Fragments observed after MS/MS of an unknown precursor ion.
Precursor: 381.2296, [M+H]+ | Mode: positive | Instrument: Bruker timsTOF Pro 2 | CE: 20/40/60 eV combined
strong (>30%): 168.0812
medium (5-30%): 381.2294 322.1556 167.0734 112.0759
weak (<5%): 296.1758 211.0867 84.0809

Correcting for [M+H]+, the parent compound comes out at 381.2296 - 1.0073 = 380.2223 Da.
Formula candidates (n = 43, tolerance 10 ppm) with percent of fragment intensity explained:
C22H28N4O2 +2.9 ppm, 100%
C15H25FN10O +6.9 ppm, 92%
C20H27F3N4 +9.3 ppm, 87%
C22H28N4O2 was retained as the molecular formula: +2.9 ppm, RDBE 11, best fragment agreement.
Formulas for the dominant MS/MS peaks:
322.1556 C19H20N3O2+, loss of C3H9N
296.1758 C18H22N3O+, loss of C4H7NO
168.0812 C12H10N+, loss of C10H19N3O2
167.0734 C12H9N+, loss of C10H20N3O2
112.0759 C6H10NO+, loss of C16H19N3O
Suggested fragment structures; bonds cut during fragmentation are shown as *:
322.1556 *C(=O)N1CCC(C(=O)NC(c2ccccc2)c2ccccn2)CC1
296.1758 *N1CCC(C(=O)NC(c2ccccc2)c2ccccn2)CC1
168.0812 *C(c1ccccc1)c1ccccn1
167.0734 *C(c1ccccc1)c1ccccn1
Result: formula C22H28N4O2, SMILES CC(C)NC(=O)N1CCC(C(=O)NC(c2ccccc2)c2ccccn2)CC1
